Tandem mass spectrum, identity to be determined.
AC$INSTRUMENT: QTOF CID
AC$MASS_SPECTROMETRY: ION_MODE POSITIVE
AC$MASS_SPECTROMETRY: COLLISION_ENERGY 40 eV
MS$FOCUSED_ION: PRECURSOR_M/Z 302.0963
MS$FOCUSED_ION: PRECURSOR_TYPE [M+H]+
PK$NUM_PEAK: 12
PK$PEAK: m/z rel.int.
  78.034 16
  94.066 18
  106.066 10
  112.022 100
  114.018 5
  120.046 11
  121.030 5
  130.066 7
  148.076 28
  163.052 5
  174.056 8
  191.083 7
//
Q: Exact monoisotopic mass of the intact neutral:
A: 301.0885
Q: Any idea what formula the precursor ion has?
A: C15H16N3O2S+
Q: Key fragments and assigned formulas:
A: 148.076 C9H10NO+; 112.022 C5H6NS+; 94.066 C6H8N+
Q: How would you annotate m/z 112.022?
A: C5H6NS+
Q: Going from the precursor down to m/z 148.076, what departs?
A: C6H6N2OS
Q: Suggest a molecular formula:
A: C15H15N3O2S
Q: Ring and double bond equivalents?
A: 10
Q: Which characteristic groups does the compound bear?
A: amide, thioether, benzene ring, pyridine
Q: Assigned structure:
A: NC(=O)c1ccc(NC(=O)CCSc2ccccn2)cc1
Q: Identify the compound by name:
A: 4-[3-(pyridin-2-ylsulfanyl)propanamido]benzamide
